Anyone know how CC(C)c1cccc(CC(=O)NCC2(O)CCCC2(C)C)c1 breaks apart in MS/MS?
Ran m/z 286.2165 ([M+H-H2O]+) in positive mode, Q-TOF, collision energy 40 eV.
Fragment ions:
91.0547: 6.5, 103.0547: 8.2, 105.0706: 4.4, 109.1019: 7.7, 117.0705: 3.5, 118.0778: 2.4, 120.0809: 12.7, 130.0651: 4.1, 131.0495: 3.2, 133.1016: 100.0, 148.0760: 39.0, 162.1281: 6.8
